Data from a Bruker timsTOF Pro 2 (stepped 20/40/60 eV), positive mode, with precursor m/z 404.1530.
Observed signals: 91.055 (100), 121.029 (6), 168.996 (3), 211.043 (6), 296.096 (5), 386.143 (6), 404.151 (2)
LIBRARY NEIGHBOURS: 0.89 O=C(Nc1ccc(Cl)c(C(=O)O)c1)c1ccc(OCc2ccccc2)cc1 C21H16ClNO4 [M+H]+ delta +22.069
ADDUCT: [M+H]+
FORMULA: C21H25NO5S
FRAGMENTS: 386.143 C21H24NO4S+; 211.043 C10H11O3S+; 91.055 C7H7+
GROUPS: carboxylic acid; amide; sulfone; benzene ring
SMILES: CC(CN(Cc1ccccc1)C(=O)c1ccc(S(=O)(=O)C(C)C)cc1)C(=O)O
